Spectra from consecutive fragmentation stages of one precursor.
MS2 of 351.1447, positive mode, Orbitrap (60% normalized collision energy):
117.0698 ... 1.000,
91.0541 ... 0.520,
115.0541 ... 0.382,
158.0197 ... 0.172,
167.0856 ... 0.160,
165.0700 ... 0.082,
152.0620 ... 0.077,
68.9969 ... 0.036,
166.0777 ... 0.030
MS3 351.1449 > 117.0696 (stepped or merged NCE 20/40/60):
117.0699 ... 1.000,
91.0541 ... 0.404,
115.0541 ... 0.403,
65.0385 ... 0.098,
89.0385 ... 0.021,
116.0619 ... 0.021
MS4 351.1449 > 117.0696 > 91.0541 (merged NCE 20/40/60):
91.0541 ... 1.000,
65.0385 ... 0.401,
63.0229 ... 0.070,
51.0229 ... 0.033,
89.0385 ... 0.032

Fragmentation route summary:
C19H19N4O3+ -(C10H10N4O3)-> C9H9+ -(C2H2)-> C7H7+
1. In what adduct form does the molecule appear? [M+H]+
2. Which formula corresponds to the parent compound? C19H18N4O3
3. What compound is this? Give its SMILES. N(CCC(c1ccccc1)c1ccccc1)C(=O)c1n[nH]c(=O)[nH]c1=O
